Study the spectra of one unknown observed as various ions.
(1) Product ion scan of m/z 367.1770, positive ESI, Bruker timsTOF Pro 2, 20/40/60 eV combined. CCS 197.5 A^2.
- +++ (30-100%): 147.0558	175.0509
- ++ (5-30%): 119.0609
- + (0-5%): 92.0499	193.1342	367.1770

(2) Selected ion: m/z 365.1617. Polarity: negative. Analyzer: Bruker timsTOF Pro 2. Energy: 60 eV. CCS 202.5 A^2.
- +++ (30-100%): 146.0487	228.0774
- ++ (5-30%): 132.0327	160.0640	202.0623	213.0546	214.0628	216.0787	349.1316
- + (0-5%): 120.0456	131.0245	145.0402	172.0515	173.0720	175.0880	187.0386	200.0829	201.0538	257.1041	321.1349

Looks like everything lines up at 366.1697 from 367.1770 as [M+H]+, 366.1690 from 365.1617 as [M-H]- neutral.
formula: C20H22N4O3
fragments: from the [M-H]- precursor, 349.1316 C19H17N4O3-, 228.0774 C12H10N3O2-, 216.0787 C11H10N3O2-, 202.0623 C10H8N3O2-, 146.0487 C8H6N2O-
smiles: COc1cccc(N2CCN(C(=O)c3ccc4[nH]c(=O)n(C)c4c3)CC2)c1
